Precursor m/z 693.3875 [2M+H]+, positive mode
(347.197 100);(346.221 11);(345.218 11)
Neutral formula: C19H26N2O4. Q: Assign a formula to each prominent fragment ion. 347.197 C19H27N2O4+. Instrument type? Bruker timsTOF Pro 2. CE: 20 eV. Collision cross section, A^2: 252.4.
